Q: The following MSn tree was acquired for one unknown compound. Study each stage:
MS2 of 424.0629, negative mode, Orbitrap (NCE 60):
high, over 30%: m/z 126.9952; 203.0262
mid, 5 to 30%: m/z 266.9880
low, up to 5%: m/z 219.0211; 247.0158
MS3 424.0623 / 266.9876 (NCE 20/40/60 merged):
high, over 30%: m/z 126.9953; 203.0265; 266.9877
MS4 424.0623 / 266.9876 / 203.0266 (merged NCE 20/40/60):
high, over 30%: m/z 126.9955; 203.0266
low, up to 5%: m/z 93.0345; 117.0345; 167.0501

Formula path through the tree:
C19H19ClNO6S-, minus C7H11NO3 gives C12H8ClO3S-, minus O2S gives C12H8ClO-
ADDUCT	[M-H]-
FORMULA	C19H20ClNO6S
SMILES	O=C(NO)C1(CS(=O)(=O)c2ccc(Oc3ccc(Cl)cc3)cc2)CCOCC1
